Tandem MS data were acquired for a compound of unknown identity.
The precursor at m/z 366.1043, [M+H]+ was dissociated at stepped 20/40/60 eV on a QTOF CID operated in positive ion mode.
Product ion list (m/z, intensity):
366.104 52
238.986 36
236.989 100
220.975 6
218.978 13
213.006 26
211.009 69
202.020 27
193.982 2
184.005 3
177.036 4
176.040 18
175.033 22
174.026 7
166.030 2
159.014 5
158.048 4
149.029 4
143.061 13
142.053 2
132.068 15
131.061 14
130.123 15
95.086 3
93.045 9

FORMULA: C17H20ClN3O2S
SMILES: O=C(Nc1cccnc1-c1ccc(Cl)s1)NC1CCC(CO)CC1
NAME: 1-[2-(5-chlorothiophen-2-yl)pyridin-3-yl]-3-[(1s,4s)-4-(hydroxymethyl)cyclohexyl]urea
